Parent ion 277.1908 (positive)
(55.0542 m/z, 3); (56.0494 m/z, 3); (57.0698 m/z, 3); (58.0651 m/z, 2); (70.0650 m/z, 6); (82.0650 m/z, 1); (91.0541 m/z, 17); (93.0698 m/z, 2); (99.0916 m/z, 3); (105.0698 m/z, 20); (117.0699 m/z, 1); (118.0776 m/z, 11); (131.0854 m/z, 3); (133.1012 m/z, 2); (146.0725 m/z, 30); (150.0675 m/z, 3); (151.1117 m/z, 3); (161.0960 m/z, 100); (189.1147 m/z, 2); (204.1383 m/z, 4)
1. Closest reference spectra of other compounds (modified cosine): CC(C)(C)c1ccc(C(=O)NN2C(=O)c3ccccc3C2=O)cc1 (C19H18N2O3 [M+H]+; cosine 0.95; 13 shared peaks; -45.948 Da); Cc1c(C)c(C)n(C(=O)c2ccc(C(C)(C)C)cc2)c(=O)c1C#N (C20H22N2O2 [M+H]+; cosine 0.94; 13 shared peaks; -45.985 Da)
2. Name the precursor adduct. [M+H]+
3. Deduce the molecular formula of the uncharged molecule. C16H24N2O2
4. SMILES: CC(C)(C)c1ccc(C(=O)N2CCNCC(O)C2)cc1
5. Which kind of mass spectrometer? Orbitrap ID-X
6. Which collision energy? NCE 60
